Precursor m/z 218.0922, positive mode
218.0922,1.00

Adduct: [M+H]+
Neutral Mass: 217.0851
Formula: C11H11N3O2
Instrument: Orbitrap ID-X
Collision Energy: NCE 20
